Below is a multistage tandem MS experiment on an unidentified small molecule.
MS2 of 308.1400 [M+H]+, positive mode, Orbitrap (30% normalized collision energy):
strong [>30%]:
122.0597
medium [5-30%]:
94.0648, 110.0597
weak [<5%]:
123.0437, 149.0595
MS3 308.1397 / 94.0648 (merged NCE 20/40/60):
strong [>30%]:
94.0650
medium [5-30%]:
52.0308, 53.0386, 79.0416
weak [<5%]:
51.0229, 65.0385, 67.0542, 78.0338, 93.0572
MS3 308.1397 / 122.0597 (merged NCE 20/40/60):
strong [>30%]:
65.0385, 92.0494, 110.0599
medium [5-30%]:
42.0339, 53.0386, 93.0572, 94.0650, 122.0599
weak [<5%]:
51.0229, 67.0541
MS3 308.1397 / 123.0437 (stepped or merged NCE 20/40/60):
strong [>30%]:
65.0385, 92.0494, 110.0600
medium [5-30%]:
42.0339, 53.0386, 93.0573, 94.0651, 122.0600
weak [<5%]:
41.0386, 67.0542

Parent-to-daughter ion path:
C18H18N3O2+, minus C12H10N2O2 gives C6H8N+
C18H18N3O2+, minus C11H10N2O gives C7H8NO+
{"formula": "C18H17N3O2", "smiles": "COc1ncccc1CN(C)C(=O)c1nccc2ccccc12", "name": "N-[(2-METHOXYPYRIDIN-3-YL)METHYL]-N-METHYLISOQUINOLINE-1-CARBOXAMIDE"}
